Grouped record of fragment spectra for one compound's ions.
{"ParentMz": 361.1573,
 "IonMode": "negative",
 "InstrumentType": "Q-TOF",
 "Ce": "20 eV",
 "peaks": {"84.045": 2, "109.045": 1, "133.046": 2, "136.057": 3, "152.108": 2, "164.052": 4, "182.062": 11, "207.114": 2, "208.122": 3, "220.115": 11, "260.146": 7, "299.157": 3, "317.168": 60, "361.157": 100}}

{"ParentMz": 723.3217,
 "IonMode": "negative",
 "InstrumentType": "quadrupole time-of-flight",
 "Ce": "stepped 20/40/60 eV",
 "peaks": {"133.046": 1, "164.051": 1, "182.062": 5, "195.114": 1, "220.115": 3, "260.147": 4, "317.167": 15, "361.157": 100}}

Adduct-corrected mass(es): 362.1646 from 361.1573 as [M-H]-; 362.1645 from 723.3217 as [2M-H]-.
formula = C19H23FN2O4
fragments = from the [M-H]- precursor, 317.168 C18H22FN2O2-, 220.115 C13H15FNO-, 208.122 C11H16N2O2-, 182.062 C9H9FNO2-, 164.052 C9H7FNO-
smiles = O=C(O)CN(Cc1ccc(F)cc1)C(=O)C1CCCN(C(=O)C2CC2)C1
